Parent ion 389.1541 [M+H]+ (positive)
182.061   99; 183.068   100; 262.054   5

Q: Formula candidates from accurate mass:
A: C20H24N2O4S (+3.0 ppm), C16H28F3O3PS (+5.0 ppm), C21H25FN2S2 (+6.5 ppm), C17H25F5O2S (-7.0 ppm); 126 CHNOPSFCl formulas within 10 ppm
Q: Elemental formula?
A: C20H24N2O4S
Q: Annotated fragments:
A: 262.054 C13H12NO3S+, 182.061 C12H8NO+
Q: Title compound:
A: N-{[2-(3-methanesulfonylphenoxy)pyridin-3-yl]methyl}-5-oxaspiro[3.4]octan-7-amine
Q: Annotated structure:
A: C1C(NCc2cccnc2Oc2cccc(S(C)(=O)=O)c2)COC12CCC2
Q: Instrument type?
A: Bruker timsTOF Pro 2
Q: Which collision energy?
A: 40 eV
Q: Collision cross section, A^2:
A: 189.1
